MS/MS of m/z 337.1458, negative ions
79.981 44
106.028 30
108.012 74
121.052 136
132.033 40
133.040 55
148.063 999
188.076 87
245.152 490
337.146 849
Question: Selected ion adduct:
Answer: [M-H]-
Question: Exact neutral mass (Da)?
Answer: 338.1525
Question: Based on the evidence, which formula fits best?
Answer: C14H22N6O2S
Question: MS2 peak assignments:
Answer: 245.152 C12H17N6-, 148.063 C6H6N5-, 121.052 C5H5N4-
Question: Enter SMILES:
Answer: CCS(=O)(=O)N1CCC(CNc2ncnc3c2cnn3C)CC1
Question: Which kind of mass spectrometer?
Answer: Bruker timsTOF Pro 2
Question: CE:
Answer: stepped 20/40/60 eV
Question: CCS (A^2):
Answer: 179.4
